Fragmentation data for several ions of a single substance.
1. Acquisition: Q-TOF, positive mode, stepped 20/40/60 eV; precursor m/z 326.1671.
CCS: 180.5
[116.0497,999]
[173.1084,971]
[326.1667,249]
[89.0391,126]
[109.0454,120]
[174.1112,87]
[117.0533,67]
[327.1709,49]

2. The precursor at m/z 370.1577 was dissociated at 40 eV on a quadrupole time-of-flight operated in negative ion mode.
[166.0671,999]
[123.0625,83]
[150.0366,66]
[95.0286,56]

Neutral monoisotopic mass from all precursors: 325.1598 from 326.1671 as [M+H]+, 325.1595 from 370.1577 as [M+HCOO]-.
Q: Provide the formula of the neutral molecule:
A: C19H20FN3O
Q: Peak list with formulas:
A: from the [M+HCOO]- precursor, 166.0671 C9H9FNO-; 150.0366 C8H5FNO-; 95.0286 C6H4F-
Q: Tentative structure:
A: c1cc(F)ccc1CNC(=O)CN(CC)Cc1cccc(C#N)c1
Q: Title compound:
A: 2-{[(3-cyanophenyl)methyl](ethyl)amino}-N-[(4-fluorophenyl)methyl]acetamide
